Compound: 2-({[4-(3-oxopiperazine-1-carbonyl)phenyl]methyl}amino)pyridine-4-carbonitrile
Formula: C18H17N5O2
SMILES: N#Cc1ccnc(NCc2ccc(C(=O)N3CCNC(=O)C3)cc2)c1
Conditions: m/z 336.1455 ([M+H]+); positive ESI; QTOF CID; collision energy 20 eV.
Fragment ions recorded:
#m/e	Abundance	label
97.0380	2	C4H5N2O+
160.0772	7	C10H10NO+
189.1044	7
217.0981	100	C12H13N2O2+
236.0841	9	C14H10N3O+
279.1242	3	C16H15N4O+
336.1476	26	C18H18N5O2+
